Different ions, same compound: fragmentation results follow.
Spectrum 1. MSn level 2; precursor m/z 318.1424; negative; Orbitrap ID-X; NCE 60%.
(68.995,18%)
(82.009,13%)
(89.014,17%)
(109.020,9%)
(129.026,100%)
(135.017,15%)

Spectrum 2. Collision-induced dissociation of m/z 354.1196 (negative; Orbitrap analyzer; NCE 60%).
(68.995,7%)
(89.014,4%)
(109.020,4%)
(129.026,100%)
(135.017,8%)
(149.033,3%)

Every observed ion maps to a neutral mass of 319.1497 from 318.1424 as [M-H]-; 319.1502 from 354.1196 as [M+Cl]-.
Molecular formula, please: C14H20F3N3O2. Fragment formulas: from the [M-H]- precursor, 135.017 C4H2F3N2-, 129.026 C5H3F2N2-, 109.020 C5H2FN2-, 89.014 C5HN2-, 68.995 CF3-. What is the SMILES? CC1(C)CC(NC(=O)Cn2ccc(C(F)(F)F)n2)C(C)(C)O1.
